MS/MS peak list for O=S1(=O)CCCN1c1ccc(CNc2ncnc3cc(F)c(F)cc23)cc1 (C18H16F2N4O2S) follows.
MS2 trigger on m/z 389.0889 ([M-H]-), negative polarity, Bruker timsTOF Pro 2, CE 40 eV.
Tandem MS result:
(138.0163,2) / (165.0269,8) [C8H3F2N2-] / (172.0300,2) [C9H3FN3-] / (178.0218,18) [C8H2F2N3-]
(297.0957,100) [C16H11F2N4-] / (298.1071,2) / (325.1267,9) [C18H15F2N4-]
CCS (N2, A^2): 204.4
